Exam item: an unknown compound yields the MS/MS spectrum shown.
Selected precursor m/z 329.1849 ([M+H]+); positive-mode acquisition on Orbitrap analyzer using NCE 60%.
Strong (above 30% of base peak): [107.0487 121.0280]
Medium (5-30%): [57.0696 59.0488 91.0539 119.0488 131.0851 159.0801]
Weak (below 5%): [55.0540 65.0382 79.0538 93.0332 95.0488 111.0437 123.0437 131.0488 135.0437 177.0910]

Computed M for [M+H]+: 329.1849 - 1.0073 = 328.1776
Got 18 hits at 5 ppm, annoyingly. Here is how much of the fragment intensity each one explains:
C13H25N6O2P -0.1 ppm, 100%
C12H21FN8O2 +1.4 ppm, 100%
C19H24N2O3 -3.3 ppm, 100%
Result: C19H24N2O3 (-3.3 ppm, RDBE 9). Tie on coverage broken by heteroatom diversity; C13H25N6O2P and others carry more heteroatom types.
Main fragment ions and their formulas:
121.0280 C7H5O2+, loss of C12H20N2O
119.0488 C8H7O+, loss of C11H18N2O2
107.0487 C7H7O+, loss of C12H18N2O2
91.0539 C7H7+, loss of C12H18N2O3
59.0488 C3H7O+, loss of C16H18N2O2
Matched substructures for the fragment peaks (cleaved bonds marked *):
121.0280 *Oc1ccccc1C(*)=O
119.0488 *CCOc1ccccc1*
107.0487 *COc1ccccc1*
59.0488 *CCCO*
Correct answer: CCCCOc1ccccc1C(=O)Nc1onc2c1CC(C)CC2 with formula C19H24N2O3
